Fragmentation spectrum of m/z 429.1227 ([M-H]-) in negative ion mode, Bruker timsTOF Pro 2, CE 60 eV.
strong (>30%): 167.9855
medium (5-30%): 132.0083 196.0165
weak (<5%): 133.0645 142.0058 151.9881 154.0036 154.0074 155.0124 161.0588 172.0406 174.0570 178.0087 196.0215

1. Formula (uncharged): C22H23ClN2O5
2. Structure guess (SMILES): CCOc1cc2c(cc1CNC(=O)CCn1c(=O)oc3cc(Cl)ccc31)OC(C)C2
